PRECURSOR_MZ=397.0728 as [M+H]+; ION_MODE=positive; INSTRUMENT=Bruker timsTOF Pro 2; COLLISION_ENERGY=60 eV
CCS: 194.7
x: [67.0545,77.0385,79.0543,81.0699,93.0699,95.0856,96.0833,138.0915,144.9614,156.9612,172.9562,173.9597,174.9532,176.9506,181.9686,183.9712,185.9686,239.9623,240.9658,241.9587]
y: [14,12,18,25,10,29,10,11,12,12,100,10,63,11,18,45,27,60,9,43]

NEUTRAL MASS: 396.0644
PRECURSOR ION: C18H19Cl2N2O4+
FRAGMENTS: 239.9623 C10H4Cl2NO2+, 183.9712 C8H4Cl2N+, 144.9614 C6H3Cl2+, 95.0856 C7H11+, 81.0699 C6H9+, 79.0543 C6H7+, 77.0385 C6H5+, 67.0545 C5H7+
DIAGNOSTIC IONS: 77.0385 = phenyl
FORMULA: C18H18Cl2N2O4
RDBE: 10
GROUPS: carboxylic acid, amide, benzene ring, piperidine, aryl chloride
SMILES: O=C(O)CCC1CCN(C(=O)c2cc(-c3c(Cl)cccc3Cl)on2)CC1
